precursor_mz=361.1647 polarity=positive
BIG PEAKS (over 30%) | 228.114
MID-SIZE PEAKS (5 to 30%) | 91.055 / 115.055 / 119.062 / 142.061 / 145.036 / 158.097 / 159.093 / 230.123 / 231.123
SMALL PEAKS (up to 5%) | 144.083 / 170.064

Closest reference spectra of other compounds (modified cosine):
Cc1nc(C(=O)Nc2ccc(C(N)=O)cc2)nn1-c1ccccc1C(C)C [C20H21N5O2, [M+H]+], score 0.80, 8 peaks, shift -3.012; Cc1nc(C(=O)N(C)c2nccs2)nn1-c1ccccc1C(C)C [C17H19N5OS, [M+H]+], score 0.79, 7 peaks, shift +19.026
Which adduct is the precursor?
[M+H-CH3OH]+
Which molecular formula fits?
C22H24N4O3
Which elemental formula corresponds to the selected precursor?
C21H21N4O2+
Mass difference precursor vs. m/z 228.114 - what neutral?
C8H7NO
Hallmark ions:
91.055 = benzyl/tropylium
Proposed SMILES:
COC(=O)Cc1ccccc1NC(=O)c1nc(C)n(-c2ccccc2C(C)C)n1
Which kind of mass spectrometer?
Bruker timsTOF Pro 2
Energy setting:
40 eV
